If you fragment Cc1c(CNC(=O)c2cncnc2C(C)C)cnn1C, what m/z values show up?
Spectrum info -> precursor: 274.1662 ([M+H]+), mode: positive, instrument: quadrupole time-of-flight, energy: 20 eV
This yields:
major, >30%: 109.077 [C6H9N2+] / 274.166 [C14H20N5O+] / 178.098 [C9H12N3O+] | moderate, 5-30%: 149.072 [C8H9N2O+] / 97.076 [C5H9N2+] | minor, <5%: 124.088 [C6H10N3+] / 166.096
Ion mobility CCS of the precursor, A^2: 173.2
